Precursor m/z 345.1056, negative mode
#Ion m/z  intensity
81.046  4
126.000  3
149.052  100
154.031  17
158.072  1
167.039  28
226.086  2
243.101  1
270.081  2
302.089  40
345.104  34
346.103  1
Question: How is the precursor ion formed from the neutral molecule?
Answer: [M-H]-
Question: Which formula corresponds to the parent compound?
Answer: C14H15FN8S
Question: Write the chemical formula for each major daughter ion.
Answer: 167.039 C6H7N4S-; 126.000 C3H2N4S-
Question: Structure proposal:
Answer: Cc1ccc(F)c(-n2nnnc2CSc2nnc(N)n2C2CC2)c1
Question: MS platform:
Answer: Bruker timsTOF Pro 2
Question: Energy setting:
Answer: 20 eV
Question: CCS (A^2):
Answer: 168.9
